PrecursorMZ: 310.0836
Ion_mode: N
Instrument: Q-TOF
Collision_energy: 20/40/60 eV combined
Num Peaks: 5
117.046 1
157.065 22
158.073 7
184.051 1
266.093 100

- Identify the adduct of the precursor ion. [M-H]-
- Exact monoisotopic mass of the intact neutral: 311.0906
- What's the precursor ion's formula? C16H12N3O4-
- Fragment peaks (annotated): 266.093 C15H12N3O2-; 158.073 C9H8N3-
- Based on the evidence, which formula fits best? C16H13N3O4
- Can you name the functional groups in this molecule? carboxylic acid, amide, benzene ring, furan, pyrazole
- Can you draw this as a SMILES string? c1cn(-c2ccc(NC(=O)c3ccoc3C)cc2)nc1C(=O)O
